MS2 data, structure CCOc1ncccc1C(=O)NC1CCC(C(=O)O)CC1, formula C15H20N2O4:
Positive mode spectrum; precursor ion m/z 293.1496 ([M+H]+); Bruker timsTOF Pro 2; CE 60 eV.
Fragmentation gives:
INTENSE (> 30 %): 94.0297 / 122.0244. MODERATE (5–30 %): 79.0553 / 81.0711. FAINT (≤ 5 %): 77.0398 / 78.0345 / 93.0457 / 121.0401 / 124.0399 / 150.0556.
